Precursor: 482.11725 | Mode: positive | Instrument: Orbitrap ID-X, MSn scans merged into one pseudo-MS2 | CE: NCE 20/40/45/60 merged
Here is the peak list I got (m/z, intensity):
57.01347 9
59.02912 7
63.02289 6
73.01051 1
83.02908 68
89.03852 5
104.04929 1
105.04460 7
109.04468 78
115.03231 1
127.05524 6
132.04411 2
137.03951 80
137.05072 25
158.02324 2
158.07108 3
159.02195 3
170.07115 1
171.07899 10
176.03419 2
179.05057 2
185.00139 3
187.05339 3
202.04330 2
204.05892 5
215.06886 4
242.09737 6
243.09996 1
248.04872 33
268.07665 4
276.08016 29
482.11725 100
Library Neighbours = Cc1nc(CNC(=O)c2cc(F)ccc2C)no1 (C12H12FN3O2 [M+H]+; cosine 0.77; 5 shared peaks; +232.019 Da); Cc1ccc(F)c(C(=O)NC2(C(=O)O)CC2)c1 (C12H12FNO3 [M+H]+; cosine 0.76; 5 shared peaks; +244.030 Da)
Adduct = [M+H]+
Neutral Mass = 481.1108
Candidate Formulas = C26H21ClFNO5 (+1.5 ppm), C24H20FN3O5S (-1.7 ppm), C14H27Cl2F5N3O3P (+2.6 ppm), C26H24ClNO4S (-3.1 ppm), C16H27ClF2NO9P (+4.1 ppm); 195 CHNOPSFCl formulas within 5 ppm
Formula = C24H20FN3O5S
Groups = ester; lactam; ketone; benzene ring; pyridine; thiazole; aryl fluoride
Smiles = CCOC(=O)c1sc(N2C(=O)C(=O)C(=C(O)c3ccc(C)c(F)c3)C2c2cccnc2)nc1C
